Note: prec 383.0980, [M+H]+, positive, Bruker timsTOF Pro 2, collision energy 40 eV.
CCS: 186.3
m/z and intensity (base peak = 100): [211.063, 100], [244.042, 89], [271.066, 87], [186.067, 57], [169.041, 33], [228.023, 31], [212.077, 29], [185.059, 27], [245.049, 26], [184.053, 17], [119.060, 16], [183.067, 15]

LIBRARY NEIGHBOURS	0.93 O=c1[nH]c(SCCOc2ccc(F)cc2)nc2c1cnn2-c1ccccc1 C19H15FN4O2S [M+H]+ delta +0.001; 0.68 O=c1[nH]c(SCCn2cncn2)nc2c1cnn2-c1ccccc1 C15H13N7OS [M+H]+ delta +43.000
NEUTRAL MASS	382.0900
CANDIDATE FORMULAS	C11H23Cl2F2N4O2P (+0.9 ppm), C14H10F4N8O (-1.7 ppm), C19H15FN4O2S (+2.0 ppm), C17H17F2N2O4P (+3.5 ppm); 177 CHNOPSFCl formulas within 10 ppm
FORMULA	C19H15FN4O2S
FRAGMENTS	183.067 C10H7N4+
GROUPS	thioether, benzene ring, pyrazole, pyrimidine, aryl fluoride
SMILES	O=c1[nH]c(SCCOc2ccccc2F)nc2c1cnn2-c1ccccc1
